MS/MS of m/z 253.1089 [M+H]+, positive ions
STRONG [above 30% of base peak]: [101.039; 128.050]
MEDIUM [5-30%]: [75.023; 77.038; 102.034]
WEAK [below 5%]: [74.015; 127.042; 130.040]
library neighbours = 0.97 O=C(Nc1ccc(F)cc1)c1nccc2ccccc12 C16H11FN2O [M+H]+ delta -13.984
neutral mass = 252.1011
formula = C14H12N4O
fragments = 128.050 C9H6N+; 77.038 C6H5+
smiles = Cc1c[nH]nc1NC(=O)c1ccc2ccccc2n1
instrument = Bruker timsTOF Pro 2
collision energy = 60 eV
ccs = 157.5
